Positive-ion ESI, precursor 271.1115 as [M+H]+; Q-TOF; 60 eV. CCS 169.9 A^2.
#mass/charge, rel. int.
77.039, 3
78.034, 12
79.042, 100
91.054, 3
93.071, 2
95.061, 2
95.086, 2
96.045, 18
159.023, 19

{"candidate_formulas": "C12H18N2O3S (+1.5 ppm), C9H16F2N2O5 (+5.5 ppm), C10H15FN6S (-7.7 ppm); 28 CHNOPSFCl formulas within 10 ppm", "formula": "C12H18N2O3S", "smiles": "O=S(=O)(NC1CCC(CO)CC1)c1cccnc1"}
